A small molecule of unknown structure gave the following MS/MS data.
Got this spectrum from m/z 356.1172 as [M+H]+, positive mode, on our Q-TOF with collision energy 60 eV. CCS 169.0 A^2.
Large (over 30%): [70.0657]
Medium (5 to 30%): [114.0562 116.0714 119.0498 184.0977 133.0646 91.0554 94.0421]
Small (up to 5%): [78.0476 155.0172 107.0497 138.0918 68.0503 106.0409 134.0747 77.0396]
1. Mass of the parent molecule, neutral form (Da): 355.1090
2. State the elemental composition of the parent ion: C16H22NO6S+
3. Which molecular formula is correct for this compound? C16H21NO6S
4. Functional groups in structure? carboxylic acid, amide, benzene ring, pyrrolidine
5. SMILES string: CS(=O)(=O)c1ccc(OCCCC(=O)N2CCCC2C(=O)O)cc1
